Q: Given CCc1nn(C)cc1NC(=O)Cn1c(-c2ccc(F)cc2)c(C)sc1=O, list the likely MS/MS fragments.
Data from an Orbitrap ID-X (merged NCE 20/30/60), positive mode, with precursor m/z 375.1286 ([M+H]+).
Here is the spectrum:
123.061, 0.08
126.102, 0.03 C6H12N3+
133.045, 0.13
134.053, 0.05
147.027, 0.04
152.009, 0.10
162.071, 0.03
165.017, 0.03
166.025, 0.04
167.033, 0.23
194.044, 0.98 C10H9FNS+
222.038, 1.00 C11H9FNOS+
250.033, 0.56 C12H9FNO2S+
375.128, 0.05 C18H20FN4O2S+
